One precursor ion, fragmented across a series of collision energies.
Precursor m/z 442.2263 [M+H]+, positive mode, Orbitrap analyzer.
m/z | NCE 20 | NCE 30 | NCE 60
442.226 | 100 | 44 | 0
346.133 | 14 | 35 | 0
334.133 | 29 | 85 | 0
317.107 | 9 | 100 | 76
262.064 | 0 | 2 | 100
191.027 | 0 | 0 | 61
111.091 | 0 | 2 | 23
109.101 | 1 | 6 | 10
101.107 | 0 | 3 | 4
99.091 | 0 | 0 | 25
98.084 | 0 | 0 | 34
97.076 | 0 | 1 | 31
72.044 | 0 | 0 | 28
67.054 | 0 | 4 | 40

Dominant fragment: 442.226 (C23H32N5O2S+) at low energy, 262.064 (C12H12N3O2S+) at high energy.
Label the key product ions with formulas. 346.133 C16H20N5O2S+, 334.133 C15H20N5O2S+, 317.107 C15H17N4O2S+, 262.064 C12H12N3O2S+, 191.027 C9H7N2OS+, 111.091 C6H11N2+, 99.091 C5H11N2+, 98.084 C5H10N2+
Based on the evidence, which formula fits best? C23H31N5O2S
Structure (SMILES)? CN1CCN(C(=O)c2cc(-c3cccs3)n(CC(=O)NCCC3=CCCCC3)n2)CC1
